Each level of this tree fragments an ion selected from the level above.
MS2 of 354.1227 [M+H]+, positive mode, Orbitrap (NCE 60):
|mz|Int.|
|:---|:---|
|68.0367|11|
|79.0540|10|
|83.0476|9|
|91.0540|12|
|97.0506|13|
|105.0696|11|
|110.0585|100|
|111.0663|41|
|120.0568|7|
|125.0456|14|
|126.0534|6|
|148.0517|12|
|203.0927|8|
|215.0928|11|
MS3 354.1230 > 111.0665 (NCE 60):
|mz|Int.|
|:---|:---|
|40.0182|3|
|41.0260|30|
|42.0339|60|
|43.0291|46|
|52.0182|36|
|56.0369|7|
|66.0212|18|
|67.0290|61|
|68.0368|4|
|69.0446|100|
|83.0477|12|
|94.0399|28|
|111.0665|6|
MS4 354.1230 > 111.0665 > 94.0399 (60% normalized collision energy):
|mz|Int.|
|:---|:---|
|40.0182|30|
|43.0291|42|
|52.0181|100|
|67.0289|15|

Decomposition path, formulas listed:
C14H20N5O4S+ -(C10H13NO4S)-> C4H7N4+ -(H3N)-> C4H4N3+
{"formula": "C14H19N5O4S", "smiles": "COc1cc(C(C)C)c(Oc2cnc(N)nc2N)cc1S(N)(=O)=O", "name": "Gefapixant"}
